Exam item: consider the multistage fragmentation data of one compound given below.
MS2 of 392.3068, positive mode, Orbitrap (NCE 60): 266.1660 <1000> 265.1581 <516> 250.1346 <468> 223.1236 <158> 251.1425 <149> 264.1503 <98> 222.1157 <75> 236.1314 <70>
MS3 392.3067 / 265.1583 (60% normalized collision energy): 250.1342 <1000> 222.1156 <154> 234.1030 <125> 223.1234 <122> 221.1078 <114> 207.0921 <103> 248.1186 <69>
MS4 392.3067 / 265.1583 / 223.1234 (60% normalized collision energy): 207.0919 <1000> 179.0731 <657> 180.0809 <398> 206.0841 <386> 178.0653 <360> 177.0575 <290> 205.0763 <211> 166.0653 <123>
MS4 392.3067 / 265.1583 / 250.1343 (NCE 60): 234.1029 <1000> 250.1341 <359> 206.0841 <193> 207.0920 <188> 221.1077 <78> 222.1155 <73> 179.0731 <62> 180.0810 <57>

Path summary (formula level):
C26H38N3+, minus C9H19 gives C17H19N3+, minus C2H4N gives C15H15N2+
C26H38N3+, minus C9H19 gives C17H19N3+, minus CH3 gives C16H16N3+
Question: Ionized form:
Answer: [M]+
Question: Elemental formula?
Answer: C26H38N3+
Question: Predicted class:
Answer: Benzoquinolines
Question: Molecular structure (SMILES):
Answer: CCCCCCCCC[n+]1c2cc(N(C)C)ccc2cc2ccc(N(C)C)cc21
Question: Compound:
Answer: 3,6-Bis(dimethylamino)-10-nonylacridinium
